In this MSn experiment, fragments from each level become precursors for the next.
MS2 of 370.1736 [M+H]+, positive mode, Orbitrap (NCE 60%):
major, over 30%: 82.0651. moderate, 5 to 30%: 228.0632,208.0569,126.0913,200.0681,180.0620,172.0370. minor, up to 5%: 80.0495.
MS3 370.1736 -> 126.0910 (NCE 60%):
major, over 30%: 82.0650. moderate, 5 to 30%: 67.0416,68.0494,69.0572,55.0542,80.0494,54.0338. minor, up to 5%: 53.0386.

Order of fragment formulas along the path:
C18H23F3N3O2+ -(C11H11F3N2O)-> C7H12NO+
FORMULA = C18H22F3N3O2
SMILES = O=C(CCC1CCNC1)NC1CC(=O)N(c2cccc(C(F)(F)F)c2)C1
NAME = N-{5-oxo-1-[3-(trifluoromethyl)phenyl]pyrrolidin-3-yl}-3-(pyrrolidin-3-yl)propanamide
